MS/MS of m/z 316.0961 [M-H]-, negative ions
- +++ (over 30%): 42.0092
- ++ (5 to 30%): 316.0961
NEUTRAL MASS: 317.1043
FORMULA: C15H16ClN5O
PRECURSOR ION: C15H15ClN5O-
RDBE: 10
SMILES: CCCn1nnnc1NCc1ccc(-c2ccccc2Cl)o1
INSTRUMENT: Orbitrap ID-X
COLLISION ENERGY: 20% (normalized)
